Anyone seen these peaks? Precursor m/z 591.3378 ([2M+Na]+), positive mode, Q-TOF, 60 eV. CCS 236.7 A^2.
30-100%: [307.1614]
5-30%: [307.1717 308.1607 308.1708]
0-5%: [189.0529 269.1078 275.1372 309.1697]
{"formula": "C14H24N2O4", "smiles": "COC(=O)NC(C)(C)C(=O)NC1C2CCOC2C1(C)C"}
